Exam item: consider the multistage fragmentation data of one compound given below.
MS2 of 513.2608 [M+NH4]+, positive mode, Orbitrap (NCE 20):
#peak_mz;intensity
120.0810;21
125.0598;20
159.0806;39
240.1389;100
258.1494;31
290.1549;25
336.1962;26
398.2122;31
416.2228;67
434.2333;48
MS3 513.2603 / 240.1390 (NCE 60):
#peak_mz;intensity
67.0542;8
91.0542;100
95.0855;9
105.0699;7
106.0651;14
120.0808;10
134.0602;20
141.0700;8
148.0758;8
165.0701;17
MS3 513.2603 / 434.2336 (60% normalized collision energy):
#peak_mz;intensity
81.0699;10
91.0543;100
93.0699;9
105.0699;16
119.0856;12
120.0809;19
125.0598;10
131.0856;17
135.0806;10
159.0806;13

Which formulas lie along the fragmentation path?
C28H37N2O7+, minus CH5NO3 gives C27H32NO4+
What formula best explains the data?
C28H33NO7
Natural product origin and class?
Alkaloids; Pseudoalkaloids
Please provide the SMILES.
CC1CC=CC2C3OC3(C)C(C)C3C(Cc4ccccc4)NC(=O)C23OC(=O)OC=CC(C)(O)C1=O
Source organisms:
Mariannaea elegans, Aspergillus flavipes, Aspergillus clavatus, among others
